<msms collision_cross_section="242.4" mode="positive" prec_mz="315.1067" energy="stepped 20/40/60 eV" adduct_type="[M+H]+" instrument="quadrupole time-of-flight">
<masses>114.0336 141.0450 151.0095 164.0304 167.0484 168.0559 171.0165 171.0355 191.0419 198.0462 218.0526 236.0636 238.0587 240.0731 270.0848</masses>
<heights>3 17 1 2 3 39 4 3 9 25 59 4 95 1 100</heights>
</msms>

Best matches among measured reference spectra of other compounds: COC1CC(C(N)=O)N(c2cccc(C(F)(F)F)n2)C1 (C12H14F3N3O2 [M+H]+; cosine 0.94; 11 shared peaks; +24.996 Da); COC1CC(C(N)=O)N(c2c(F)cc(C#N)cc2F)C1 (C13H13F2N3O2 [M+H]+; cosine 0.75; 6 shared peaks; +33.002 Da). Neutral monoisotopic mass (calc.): 314.0991. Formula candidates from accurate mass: C13H13F3N4O2 (+1.2 ppm), C16H20F2S2 (+6.3 ppm), C15H20ClFN2S (-8.1 ppm), C10H17F3N4O2S (-9.6 ppm); 55 CHNOPSFCl formulas within 10 ppm. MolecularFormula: C13H13F3N4O2. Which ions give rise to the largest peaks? 270.0848 C12H11F3N3O+, 238.0587 C11H7F3N3+, 218.0526 C11H6F2N3+, 171.0165 C7H2F3N2+, 168.0559 C10H6N3+. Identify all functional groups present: amide, methoxy, nitrile, pyridine, pyrrolidine, trifluoromethyl. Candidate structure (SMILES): COC1CC(C(N)=O)N(c2nc(C(F)(F)F)ccc2C#N)C1.
